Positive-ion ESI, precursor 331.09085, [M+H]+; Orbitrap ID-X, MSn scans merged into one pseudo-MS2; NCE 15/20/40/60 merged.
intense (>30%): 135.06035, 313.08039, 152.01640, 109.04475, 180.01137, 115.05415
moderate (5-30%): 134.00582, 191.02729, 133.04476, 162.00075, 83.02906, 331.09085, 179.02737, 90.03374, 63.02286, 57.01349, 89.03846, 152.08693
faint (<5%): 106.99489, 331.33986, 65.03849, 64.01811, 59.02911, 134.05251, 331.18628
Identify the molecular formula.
C17H15FN2O2S
Which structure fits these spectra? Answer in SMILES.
O=C(NCC(CO)c1ccc(F)cc1)c1nsc2ccccc12
